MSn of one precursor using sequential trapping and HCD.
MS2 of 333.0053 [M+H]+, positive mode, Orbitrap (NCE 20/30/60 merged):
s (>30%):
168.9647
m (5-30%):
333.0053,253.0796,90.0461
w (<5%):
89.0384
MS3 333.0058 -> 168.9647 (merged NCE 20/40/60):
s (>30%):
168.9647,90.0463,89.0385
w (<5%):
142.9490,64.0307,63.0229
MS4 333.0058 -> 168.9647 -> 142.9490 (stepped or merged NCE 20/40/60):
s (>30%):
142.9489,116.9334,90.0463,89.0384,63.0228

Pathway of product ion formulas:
C15H14BrN2S+ -(C8H8N2S)-> C7H6Br+ -(C2H2)-> C5H4Br+
1. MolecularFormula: C15H13BrN2S
2. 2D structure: Cc1ccc2nc(SCc3ccc(Br)cc3)[nH]c2c1
3. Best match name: 2-[(4-bromobenzyl)sulfanyl]-5-methyl-1H-benzimidazole
